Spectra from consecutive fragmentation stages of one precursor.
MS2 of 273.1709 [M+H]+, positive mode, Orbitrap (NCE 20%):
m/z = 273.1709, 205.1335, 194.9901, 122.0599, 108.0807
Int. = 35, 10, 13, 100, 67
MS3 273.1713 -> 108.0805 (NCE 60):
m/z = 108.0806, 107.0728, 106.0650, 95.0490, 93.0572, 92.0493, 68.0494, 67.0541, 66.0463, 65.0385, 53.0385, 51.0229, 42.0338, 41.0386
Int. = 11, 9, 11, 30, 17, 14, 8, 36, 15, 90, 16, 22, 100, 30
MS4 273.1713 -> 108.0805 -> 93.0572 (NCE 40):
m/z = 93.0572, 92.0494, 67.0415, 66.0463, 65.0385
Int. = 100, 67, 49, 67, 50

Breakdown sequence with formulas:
C15H21N4O+ -(C8H11N3O)-> C7H10N+ -(CH3)-> C6H7N+
Formula	C15H20N4O
Smiles	Cc1ccc(C(=O)N2CCC(n3ccnc3)CC2)n1C
